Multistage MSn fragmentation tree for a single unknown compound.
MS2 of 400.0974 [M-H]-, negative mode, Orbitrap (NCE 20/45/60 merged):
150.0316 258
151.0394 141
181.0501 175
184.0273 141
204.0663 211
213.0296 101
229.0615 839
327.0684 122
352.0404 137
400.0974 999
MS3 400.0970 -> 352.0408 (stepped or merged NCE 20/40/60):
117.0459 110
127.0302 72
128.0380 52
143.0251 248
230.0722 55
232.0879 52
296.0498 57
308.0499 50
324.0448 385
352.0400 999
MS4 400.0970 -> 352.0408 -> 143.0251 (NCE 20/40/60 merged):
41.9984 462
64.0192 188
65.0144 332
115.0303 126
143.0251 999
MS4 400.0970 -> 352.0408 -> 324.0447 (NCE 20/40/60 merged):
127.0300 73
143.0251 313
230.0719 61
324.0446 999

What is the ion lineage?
C19H18N3O5S- -(C2H8O)-> C17H10N3O4S- -(CO)-> C16H10N3O3S-
Q: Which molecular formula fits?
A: C19H19N3O5S
Q: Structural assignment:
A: COC(=O)c1ccc(S(=O)(=O)Nc2cc(C)nn2-c2ccccc2)cc1OC
